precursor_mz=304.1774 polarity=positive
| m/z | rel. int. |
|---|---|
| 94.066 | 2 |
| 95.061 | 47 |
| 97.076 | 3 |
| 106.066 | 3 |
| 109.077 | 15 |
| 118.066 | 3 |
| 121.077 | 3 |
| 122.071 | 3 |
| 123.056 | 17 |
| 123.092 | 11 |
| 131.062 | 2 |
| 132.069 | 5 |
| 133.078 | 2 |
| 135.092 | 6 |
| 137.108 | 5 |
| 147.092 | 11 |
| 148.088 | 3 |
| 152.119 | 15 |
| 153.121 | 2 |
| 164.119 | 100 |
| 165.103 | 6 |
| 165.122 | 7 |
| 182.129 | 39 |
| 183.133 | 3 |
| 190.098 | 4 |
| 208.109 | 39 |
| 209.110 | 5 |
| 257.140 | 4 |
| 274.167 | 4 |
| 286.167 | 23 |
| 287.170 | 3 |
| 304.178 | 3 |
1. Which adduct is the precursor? [M+H]+
2. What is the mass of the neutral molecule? 303.1695
3. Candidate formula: C15H21N5O2
4. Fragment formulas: 182.129 C9H16N3O+, 164.119 C9H14N3+, 95.061 C5H7N2+
5. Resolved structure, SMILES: Cc1cc(CC(=O)NC2CCOC2c2cnn(C)c2C)n[nH]1
6. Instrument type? Bruker timsTOF Pro 2
7. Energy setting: 20/40/60 eV combined
8. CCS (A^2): 165.9
